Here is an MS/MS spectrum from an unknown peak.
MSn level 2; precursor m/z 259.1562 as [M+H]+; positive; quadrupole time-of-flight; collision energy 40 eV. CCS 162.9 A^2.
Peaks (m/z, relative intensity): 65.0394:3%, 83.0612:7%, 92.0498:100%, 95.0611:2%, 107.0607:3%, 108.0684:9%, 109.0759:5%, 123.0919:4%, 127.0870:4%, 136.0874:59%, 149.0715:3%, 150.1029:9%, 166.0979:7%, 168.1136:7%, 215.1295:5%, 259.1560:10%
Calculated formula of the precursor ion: C14H19N4O+. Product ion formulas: 215.1295 C12H15N4+; 168.1136 C8H14N3O+; 166.0979 C8H12N3O+; 150.1029 C8H12N3+; 136.0874 C7H10N3+; 109.0759 C6H9N2+; 108.0684 C6H8N2+; 92.0498 C6H6N+. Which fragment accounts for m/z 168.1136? C8H14N3O+. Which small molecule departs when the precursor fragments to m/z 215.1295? C2H4O. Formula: C14H18N4O. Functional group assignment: alcohol, aniline nitrogen, pyridine, pyrimidine. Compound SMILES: Cc1cc(N(CCO)Cc2cccnc2)nc(C)n1.
